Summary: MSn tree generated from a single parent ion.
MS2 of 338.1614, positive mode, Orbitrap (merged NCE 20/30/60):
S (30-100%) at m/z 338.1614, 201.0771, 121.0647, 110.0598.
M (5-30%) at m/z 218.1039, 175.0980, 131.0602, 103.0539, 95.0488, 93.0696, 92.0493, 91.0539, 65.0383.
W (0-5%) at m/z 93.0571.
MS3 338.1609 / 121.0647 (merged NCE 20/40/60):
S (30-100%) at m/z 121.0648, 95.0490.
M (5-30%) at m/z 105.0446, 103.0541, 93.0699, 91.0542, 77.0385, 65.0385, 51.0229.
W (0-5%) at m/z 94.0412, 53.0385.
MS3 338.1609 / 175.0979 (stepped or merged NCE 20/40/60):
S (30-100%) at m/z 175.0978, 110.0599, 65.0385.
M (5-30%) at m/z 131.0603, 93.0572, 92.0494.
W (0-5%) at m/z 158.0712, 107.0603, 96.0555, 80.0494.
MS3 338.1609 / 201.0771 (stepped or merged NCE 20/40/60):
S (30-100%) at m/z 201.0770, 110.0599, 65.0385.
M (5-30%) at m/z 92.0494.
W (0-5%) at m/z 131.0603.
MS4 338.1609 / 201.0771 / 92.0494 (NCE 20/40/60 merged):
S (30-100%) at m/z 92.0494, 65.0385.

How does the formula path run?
C18H20N5O2+, minus C10H11N5O gives C8H9O+
C18H20N5O2+, minus C9H9NO2 gives C9H11N4+
C18H20N5O2+, minus C8H11NO gives C10H9N4O+, minus C4H3N3O gives C6H6N+
Note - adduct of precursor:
[M+H]+
Predicted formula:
C18H19N5O2
Any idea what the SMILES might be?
O=C(NCCc1ccc(O)cc1)Nc1ccn(Cc2ccccn2)n1
